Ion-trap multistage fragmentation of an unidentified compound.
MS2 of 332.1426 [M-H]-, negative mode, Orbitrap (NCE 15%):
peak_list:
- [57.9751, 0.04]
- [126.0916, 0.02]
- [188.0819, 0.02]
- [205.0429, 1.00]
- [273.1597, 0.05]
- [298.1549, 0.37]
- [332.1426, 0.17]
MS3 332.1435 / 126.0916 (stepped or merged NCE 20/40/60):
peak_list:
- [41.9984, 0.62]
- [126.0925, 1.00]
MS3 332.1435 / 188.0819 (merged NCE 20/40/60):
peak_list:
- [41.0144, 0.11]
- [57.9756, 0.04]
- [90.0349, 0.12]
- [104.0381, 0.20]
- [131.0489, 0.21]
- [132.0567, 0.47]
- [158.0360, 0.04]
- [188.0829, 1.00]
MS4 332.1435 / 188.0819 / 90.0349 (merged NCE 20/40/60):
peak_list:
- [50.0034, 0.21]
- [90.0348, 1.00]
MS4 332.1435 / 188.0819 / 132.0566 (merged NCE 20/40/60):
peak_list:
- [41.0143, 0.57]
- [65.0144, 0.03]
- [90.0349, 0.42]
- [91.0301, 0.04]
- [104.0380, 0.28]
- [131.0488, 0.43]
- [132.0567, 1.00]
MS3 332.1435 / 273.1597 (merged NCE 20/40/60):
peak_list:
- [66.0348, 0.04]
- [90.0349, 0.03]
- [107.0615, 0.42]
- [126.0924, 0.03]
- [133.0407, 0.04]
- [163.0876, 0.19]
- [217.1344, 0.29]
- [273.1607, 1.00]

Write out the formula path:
C17H22N3O2S-, minus C10H10N2OS gives C7H12NO-
C17H22N3O2S-, minus CHNS gives C16H21N2O2-
1. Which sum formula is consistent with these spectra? C17H23N3O2S
2. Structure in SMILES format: CCC(=O)Nc1cccc(NC(=S)NC(=O)C2CCCCC2)c1
